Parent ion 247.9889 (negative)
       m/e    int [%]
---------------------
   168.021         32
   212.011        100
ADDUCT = [M+Cl]-
CANDIDATE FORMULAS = C9H8ClNO3 (+1.1 ppm), C5H9FNO5P (-3.5 ppm), C7H4FN3O4 (+4.3 ppm), C6H9ClFNO4 (-4.3 ppm); 7 CHNOPSFCl formulas within 5 ppm
FORMULA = C9H8ClNO3
CLASS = Organic acids and derivatives / Carboxylic acids and derivatives
SMILES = O=C(O)CNC(=O)c1ccc(Cl)cc1
INSTRUMENT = Orbitrap ID-X
COLLISION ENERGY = NCE 20
